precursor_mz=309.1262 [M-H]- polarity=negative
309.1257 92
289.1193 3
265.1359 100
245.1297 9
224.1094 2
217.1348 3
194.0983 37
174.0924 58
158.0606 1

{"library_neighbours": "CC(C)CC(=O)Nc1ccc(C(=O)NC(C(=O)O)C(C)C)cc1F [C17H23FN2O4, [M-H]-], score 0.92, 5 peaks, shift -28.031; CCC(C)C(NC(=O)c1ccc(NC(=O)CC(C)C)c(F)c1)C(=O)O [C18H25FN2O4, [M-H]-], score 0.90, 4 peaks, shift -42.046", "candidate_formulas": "C15H19FN2O4 (+1.9 ppm), C15H22N2O3S (-5.3 ppm), C15H22ClF3O (+7.6 ppm); 39 CHNOPSFCl formulas within 10 ppm", "formula": "C15H19FN2O4", "fragments": "289.1193 C15H17N2O4-; 265.1359 C14H18FN2O2-; 245.1297 C14H17N2O2-; 194.0983 C11H13FNO-; 174.0924 C11H12NO-", "rdbe": "7", "smiles": "c1(C(=O)NC(C)C(=O)O)ccc(NC(=O)CC(C)C)c(F)c1", "name": "(2R)-2-{[3-fluoro-4-(3-methylbutanamido)phenyl]formamido}propanoic acid", "instrument": "Bruker timsTOF Pro 2", "collision_energy": "20 eV", "ccs": "186.4"}
